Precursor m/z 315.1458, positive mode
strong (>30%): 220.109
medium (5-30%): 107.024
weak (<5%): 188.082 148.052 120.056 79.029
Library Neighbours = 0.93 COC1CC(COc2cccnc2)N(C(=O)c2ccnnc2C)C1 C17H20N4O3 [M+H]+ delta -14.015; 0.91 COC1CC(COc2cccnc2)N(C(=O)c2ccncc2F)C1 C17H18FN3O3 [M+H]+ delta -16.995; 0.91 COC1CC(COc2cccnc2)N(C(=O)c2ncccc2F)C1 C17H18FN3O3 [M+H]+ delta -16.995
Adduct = [M+H]+
Candidate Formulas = C16H18N4O3 (+2.0 ppm), C13H25ClF2N2S (-3.1 ppm), C12H24ClFN2O4 (-7.4 ppm); 41 CHNOPSFCl formulas within 10 ppm
Formula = C16H18N4O3
Precursor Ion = C16H19N4O3+
Fragments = 220.109 C11H14N3O2+, 107.024 C5H3N2O+
Groups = amide; methoxy; pyridine; pyrrolidine
Name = 4-[(2S,4R)-4-methoxy-2-[(pyridin-3-yloxy)methyl]pyrrolidine-1-carbonyl]pyridazine
Smiles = COC1CC(COc2cccnc2)N(C(=O)c2ccnnc2)C1
Instrument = Bruker timsTOF Pro 2
Collision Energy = 20/40/60 eV combined
Ccs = 179.8
